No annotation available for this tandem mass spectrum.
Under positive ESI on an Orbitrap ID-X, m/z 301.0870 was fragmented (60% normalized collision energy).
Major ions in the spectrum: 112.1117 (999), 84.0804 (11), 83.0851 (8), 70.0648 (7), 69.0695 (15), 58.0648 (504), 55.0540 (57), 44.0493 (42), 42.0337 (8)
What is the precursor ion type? [M+H]+. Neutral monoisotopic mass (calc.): 300.0796. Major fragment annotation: 112.1117 C7H14N+; 58.0648 C3H8N+; 55.0540 C4H7+. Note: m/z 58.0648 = C3H8N+. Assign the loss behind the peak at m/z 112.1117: C7H5Cl2NO. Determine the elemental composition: C14H18Cl2N2O. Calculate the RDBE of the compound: 6. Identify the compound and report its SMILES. O=C(CN1CCCCCC1)Nc1cc(Cl)cc(Cl)c1. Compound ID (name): 2-(1-azepanyl)-N-(3,5-dichlorophenyl)acetamide.
